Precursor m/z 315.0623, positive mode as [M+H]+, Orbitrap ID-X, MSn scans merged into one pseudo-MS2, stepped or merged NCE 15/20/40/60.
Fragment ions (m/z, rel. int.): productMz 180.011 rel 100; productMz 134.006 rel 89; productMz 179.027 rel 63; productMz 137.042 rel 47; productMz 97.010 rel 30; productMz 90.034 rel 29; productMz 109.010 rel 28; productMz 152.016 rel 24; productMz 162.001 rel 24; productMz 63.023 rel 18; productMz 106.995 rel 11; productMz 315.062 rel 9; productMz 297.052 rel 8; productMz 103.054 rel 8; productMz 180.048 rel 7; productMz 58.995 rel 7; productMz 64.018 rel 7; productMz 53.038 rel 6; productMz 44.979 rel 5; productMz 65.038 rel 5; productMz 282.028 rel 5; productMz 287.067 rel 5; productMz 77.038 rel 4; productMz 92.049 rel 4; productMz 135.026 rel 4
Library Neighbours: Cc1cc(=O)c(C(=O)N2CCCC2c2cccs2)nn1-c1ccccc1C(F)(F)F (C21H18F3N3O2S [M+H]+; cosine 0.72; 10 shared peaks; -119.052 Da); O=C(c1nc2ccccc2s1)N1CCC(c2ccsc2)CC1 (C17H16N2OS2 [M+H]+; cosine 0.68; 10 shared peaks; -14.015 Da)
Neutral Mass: 314.0548
Formula: C16H14N2OS2
Smiles: O=C(NCC1(c2ccsc2)CC1)c1nc2ccccc2s1
